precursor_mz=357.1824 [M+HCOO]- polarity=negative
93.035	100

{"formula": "C19H24N2O2", "groups": "urea; benzene ring", "smiles": "C(C)(CCc1ccccc1)NC(=O)NCCOc1ccccc1", "instrument": "Bruker timsTOF Pro 2", "collision_energy": "40 eV", "ccs": "196.2"}
